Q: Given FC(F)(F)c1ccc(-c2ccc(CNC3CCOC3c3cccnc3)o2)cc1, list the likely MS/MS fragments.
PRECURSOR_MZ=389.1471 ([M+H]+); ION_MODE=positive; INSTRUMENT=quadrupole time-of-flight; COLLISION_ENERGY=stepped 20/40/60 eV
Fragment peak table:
389.1480 | 1.00; 225.0532 | 0.85; 369.1422 | 0.23; 177.0517 | 0.20; 110.0610 | 0.14;
128.0632 | 0.09; 150.0921 | 0.05; 173.0218 | 0.04; 108.0455 | 0.03; 93.0583 | 0.03;
148.0764 | 0.03; 220.0586 | 0.02; 206.0549 | 0.02; 192.0647 | 0.02; 193.0468 | 0.02
Ion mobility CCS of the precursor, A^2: 182.0
